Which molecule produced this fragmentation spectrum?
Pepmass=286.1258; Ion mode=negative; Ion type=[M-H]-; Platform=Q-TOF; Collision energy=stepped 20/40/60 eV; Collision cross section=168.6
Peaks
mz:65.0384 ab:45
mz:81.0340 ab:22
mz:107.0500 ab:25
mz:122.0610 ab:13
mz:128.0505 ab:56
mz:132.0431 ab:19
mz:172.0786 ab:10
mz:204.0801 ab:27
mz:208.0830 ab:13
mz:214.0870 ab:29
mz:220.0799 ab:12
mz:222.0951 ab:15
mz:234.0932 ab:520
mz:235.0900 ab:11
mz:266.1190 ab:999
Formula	C14H19F2NO3
Smiles	c1(C(COC)NC(=O)C2CCC(F)(F)C2)ccc(C)o1
